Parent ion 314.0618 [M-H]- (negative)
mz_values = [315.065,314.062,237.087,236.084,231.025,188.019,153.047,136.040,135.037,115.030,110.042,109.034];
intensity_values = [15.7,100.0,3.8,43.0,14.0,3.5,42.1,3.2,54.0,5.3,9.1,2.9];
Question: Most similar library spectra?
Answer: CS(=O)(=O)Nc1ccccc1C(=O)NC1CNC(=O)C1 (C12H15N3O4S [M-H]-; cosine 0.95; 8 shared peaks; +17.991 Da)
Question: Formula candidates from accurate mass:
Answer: C12H14FN3O4S (+0.5 ppm), C14H18ClNO3S (-1.6 ppm), C9H13ClF3N5O2 (-6.1 ppm), C11H17Cl2F2N3O (-8.2 ppm); 63 CHNOPSFCl formulas within 10 ppm
Question: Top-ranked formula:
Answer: C12H14FN3O4S
Question: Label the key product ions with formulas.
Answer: 236.084 C11H11FN3O2-; 153.047 C7H6FN2O-; 135.037 C7H4FN2-
Question: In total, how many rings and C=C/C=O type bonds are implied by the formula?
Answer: 7
Question: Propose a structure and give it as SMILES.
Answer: CS(=O)(=O)Nc1ccc(F)cc1C(=O)NC1CNC(=O)C1
Question: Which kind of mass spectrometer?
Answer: Bruker timsTOF Pro 2
Question: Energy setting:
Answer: stepped 20/40/60 eV
Question: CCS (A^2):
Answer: 166.8
